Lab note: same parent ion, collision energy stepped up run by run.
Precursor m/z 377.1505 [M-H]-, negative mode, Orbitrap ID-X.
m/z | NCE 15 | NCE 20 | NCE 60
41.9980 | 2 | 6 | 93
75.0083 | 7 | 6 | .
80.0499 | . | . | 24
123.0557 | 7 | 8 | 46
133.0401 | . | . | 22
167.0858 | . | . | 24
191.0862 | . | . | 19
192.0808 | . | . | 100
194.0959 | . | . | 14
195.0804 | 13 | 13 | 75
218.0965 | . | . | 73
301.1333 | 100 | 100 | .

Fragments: 301.1333 C20H17N2O-, 195.0804 C14H11O-, 191.0862 C15H11-, 167.0858 C13H11-, 133.0401 C7H5N2O-, 123.0557 C6H7N2O-
Formula: C22H22N2O4
Class: Benzenoids > Benzene and substituted derivatives > Diphenylmethanes
Smiles: COC(c1ccccc1)(c1ccccc1)C(Oc1nc(C)cc(C)n1)C(=O)O
Name: Ambrisentan
